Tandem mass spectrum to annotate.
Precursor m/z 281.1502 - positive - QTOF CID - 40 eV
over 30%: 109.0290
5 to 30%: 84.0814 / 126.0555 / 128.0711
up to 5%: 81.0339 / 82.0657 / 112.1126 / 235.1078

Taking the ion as [M+H]+, the neutral mass is 281.1502 - 1.0073 = 280.1429 Da.
Filtering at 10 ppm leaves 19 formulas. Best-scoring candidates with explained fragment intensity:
C11H21FN2O5 -1.9 ppm, 28%
C14H20N2O4 +2.2 ppm, 99%
C9H21ClN6O2 +5.3 ppm, 29%
C8H21N6O3P +5.9 ppm, 35%
Highest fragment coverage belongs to C14H20N2O4, which deviates by +2.2 ppm and has RDBE 6.
Working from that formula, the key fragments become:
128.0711 C6H10NO2+, loss of C8H11NO2
126.0555 C6H8NO2+, loss of C8H13NO2
109.0290 C6H5O2+, loss of C8H16N2O2
84.0814 C5H10N+, loss of C9H11NO4; tetrahydropyridinium (piperidine type)
Fragment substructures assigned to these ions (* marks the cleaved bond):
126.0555 *NC(=O)c1occc1C
109.0290 *C(=O)c1occc1C
84.0814 *C1CCN(*)CC1
Pretty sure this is CCOC(=O)N1CCC(NC(=O)c2occc2C)CC1 - formula checks out as C14H20N2O4.
